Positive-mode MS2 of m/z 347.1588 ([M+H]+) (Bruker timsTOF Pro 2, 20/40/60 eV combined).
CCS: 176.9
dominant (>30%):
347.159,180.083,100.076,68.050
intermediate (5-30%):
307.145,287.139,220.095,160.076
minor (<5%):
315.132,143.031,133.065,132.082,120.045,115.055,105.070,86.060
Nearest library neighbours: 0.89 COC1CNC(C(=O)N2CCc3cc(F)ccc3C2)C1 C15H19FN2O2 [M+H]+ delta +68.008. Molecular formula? C16H21F3N2O3. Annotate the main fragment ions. 307.145 C16H20FN2O3+, 287.139 C16H19N2O3+, 220.095 C10H13F3NO+, 100.076 C5H10NO+, 68.050 C4H6N+. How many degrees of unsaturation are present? 6. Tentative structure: COC1CNC(C(=O)NC(C)COc2ccccc2C(F)(F)F)C1.
